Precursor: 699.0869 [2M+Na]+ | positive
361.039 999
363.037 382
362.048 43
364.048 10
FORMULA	C15H15ClN2O3S
RDBE	9
INSTRUMENT	Bruker timsTOF Pro 2
COLLISION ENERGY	40 eV
CCS	237.4
